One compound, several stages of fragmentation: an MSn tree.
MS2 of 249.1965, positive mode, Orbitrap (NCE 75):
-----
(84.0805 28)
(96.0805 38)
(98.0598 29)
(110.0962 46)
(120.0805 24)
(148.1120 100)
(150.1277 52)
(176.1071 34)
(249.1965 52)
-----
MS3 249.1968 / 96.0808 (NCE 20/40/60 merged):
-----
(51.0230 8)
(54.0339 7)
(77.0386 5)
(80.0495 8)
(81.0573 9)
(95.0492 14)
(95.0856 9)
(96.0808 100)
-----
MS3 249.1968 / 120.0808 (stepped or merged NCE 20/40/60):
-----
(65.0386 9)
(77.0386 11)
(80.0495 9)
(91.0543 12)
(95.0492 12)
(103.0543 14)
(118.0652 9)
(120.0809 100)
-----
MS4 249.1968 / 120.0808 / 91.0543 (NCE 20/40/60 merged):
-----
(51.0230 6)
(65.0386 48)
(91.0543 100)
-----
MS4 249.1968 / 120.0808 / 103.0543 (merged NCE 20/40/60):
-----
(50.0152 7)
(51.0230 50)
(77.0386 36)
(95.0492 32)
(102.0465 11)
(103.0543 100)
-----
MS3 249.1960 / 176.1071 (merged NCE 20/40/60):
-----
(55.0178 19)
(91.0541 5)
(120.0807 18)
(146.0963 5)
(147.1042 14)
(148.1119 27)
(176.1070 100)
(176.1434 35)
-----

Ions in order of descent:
C15H25N2O+, minus C9H15NO gives C6H10N+
C15H25N2O+, minus C7H15NO gives C8H10N+, minus CH3N gives C7H7+
C15H25N2O+, minus C7H15NO gives C8H10N+, minus H3N gives C8H7+
C15H25N2O+, minus C4H11N gives C11H14NO+
Q: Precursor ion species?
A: [M+H]+
Q: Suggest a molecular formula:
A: C15H24N2O
Q: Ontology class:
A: Alkaloids and derivatives > Lupin alkaloids > Matrine alkaloids
Q: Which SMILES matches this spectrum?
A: O=C1CCCC2C3CCCN4CCCC(CN12)C34
Q: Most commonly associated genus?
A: Sophora
